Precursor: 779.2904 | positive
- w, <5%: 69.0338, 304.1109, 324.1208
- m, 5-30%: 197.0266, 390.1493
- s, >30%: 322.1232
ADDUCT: [2M+H]+
NEUTRAL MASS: 389.1409
FORMULA: C19H23N3O4S
FRAGMENTS: 197.0266 C9H9O3S+
RDBE: 10
SMILES: CCS(=O)(=O)c1cccc(C(=O)N2CCCC(c3noc(C4CC4)n3)C2)c1
INSTRUMENT: Bruker timsTOF Pro 2
COLLISION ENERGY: 60 eV
CCS: 268.4
